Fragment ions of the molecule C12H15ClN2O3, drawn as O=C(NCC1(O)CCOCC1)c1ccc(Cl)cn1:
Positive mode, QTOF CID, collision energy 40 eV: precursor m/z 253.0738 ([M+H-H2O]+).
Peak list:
<pre>
> [69.070]=5 (C5H9+)
> [76.020]=3 (C5H2N+)
> [77.039]=4 (C6H5+)
> [79.054]=8 (C6H7+)
> [97.065]=22 (C6H9O+)
> [111.996]=100 (C5H3ClN+)
> [139.992]=19 (C6H3ClNO+)
</pre>
Ion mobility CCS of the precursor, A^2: 153.2
